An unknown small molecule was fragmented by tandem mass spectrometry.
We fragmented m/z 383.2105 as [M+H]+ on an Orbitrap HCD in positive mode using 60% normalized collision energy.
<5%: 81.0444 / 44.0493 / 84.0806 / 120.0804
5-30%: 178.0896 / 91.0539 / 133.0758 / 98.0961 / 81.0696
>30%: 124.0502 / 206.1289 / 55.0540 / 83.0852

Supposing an [M+H]+ ion, M works out to 383.2105 - 1.0073 = 382.2032 Da.
Formula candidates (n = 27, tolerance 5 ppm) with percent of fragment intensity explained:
C18H30N4O3S -1.7 ppm, 100%
C16H24F2N8O -2.3 ppm, 100%
C18H28ClFN6 -4.1 ppm, 100%
Fragment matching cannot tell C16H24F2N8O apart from C18H30N4O3S; the correct formula is C18H30N4O3S (-1.7 ppm, RDBE 6).
Major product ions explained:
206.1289 C11H16N3O+, loss of C7H15NO2S
178.0896 C7H16NO2S+, loss of C11H15N3O
133.0758 C8H9N2+, loss of C10H22N2O3S
124.0502 C5H6N3O+, loss of C13H25NO2S
98.0961 C6H12N+, loss of C12H19N3O3S
83.0852 C6H11+, loss of C12H20N4O3S
81.0696 C6H9+, loss of C12H22N4O3S
81.0444 C4H5N2+, loss of C14H26N2O3S
55.0540 C4H7+, loss of C14H24N4O3S
Pieces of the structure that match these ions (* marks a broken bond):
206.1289 *C(=O)Nc1cn(C)nc1C1CCCCC1
178.0896 *N1CCCC(CS(C)(=O)=O)C1
124.0502 *C(=O)Nc1cn(C)nc1*
98.0961 *CC1CCCN(*)C1
Conclusion: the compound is Cn1cc(NC(=O)N2CCCC(CS(C)(=O)=O)C2)c(C2CCCCC2)n1, formula C18H30N4O3S.
